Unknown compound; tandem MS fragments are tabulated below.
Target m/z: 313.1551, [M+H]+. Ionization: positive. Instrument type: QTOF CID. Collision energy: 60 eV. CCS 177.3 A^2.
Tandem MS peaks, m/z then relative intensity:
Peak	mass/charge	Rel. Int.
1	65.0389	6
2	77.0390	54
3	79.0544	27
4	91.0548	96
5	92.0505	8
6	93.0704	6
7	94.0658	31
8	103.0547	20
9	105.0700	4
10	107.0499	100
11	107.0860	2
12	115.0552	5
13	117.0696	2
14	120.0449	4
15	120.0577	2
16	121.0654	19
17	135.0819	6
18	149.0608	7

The [M+H]+ assignment implies a neutral mass of 313.1551 - 1.0073 = 312.1478 Da.
Accurate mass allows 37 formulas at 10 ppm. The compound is C18H20N2O3 (+1.4 ppm, 10 rings plus double bonds).
What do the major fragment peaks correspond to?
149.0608 C9H9O2+, loss of C9H12N2O
121.0654 C8H9O+, loss of C10H12N2O2
107.0499 C7H7O+, loss of C11H14N2O2
103.0547 C8H7+, loss of C10H14N2O3
94.0658 C6H8N+, loss of C12H13NO3
92.0505 C6H6N+, loss of C12H15NO3
91.0548 C7H7+, loss of C11H14N2O3; benzyl/tropylium
79.0544 C6H7+, loss of C12H14N2O3
77.0390 C6H5+, loss of C12H16N2O3; phenyl
Here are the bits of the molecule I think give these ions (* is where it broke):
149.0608 *Oc1ccccc1CCC(*)=O
121.0654 *c1ccccc1OCC
103.0547 *CCc1ccccc1*
94.0658 *Nc1cccc(*)c1
Assigned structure CCOc1ccccc1CCC(=O)Nc1cccc(C(N)=O)c1; molecular formula C18H20N2O3.
